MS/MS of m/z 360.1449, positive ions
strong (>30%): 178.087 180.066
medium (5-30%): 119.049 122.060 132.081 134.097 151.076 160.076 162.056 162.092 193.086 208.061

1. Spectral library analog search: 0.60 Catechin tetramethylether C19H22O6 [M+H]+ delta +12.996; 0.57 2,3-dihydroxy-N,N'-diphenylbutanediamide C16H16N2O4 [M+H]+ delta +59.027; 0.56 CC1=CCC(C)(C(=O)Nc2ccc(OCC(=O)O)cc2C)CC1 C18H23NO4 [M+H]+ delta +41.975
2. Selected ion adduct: [M+H]+
3. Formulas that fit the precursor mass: C15H18ClN9 (+0.7 ppm), C19H21NO6 (+2.0 ppm), C12H18FN7O5 (+6.3 ppm), C16H23ClFN3O3 (-10.0 ppm); 69 CHNOPSFCl formulas within 10 ppm
4. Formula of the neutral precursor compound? C19H21NO6
5. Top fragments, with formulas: 208.061 C10H10NO4+; 180.066 C9H10NO3+; 178.087 C10H12NO2+; 162.092 C10H12NO+; 160.076 C10H10NO+; 151.076 C9H11O2+; 134.097 C9H12N+; 132.081 C9H10N+
6. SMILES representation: COc1ccc(OC(C)C(=O)Nc2ccc(OCC(=O)O)cc2C)cc1
7. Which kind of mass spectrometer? Bruker timsTOF Pro 2
8. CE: 40 eV
9. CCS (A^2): 193.3
